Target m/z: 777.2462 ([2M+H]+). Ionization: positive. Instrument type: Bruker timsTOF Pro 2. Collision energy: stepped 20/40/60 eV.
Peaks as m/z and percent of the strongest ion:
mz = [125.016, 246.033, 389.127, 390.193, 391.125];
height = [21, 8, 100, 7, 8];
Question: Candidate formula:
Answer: C20H21ClN2O4
Question: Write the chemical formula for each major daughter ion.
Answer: 125.016 C7H6Cl+
Question: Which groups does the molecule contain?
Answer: carboxylic acid; amide; benzene ring; pyridine; piperidine; aryl chloride
Question: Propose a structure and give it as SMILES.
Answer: CC1CCC(C(=O)O)CN1C(=O)c1ccc(=O)n(Cc2ccccc2Cl)c1
